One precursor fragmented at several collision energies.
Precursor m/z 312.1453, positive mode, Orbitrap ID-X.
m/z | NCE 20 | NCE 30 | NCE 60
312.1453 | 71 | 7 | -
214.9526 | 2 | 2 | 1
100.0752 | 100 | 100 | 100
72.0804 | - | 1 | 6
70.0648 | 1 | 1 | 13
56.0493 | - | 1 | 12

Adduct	[M+H]+
Formula	C16H17N5O2
Smiles	N#Cc1cnn(-c2ccccc2)c1NC(=O)CN1CCOCC1
